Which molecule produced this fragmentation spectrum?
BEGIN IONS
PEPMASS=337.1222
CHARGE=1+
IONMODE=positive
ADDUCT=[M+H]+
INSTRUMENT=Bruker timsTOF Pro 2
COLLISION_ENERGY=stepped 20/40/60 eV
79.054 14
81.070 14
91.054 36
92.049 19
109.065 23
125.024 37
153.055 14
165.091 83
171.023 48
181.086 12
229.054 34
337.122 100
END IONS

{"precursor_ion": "C16H21N2O4S+", "fragments": "229.054 C10H13O4S+; 165.091 C10H13O2+; 109.065 C7H9O+; 92.049 C6H6N+; 91.054 C7H7+", "formula": "C16H20N2O4S", "rdbe": "8", "groups": "sulfonamide; benzene ring; pyridine", "smiles": "CCOc1ccc(S(=O)(=O)NCc2ccccn2)cc1OCC"}
